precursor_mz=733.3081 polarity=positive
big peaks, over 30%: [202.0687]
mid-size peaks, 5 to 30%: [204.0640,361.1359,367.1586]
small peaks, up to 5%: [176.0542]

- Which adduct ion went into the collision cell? [2M+H]+
- Predicted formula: C20H22N4OS
- Structure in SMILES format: C#CCCC1(CCC(=O)NC(C)c2ccc(-c3csc(C)n3)cc2)N=N1
- MS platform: Bruker timsTOF Pro 2
- Which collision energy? 40 eV
- Collision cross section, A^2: 262.6
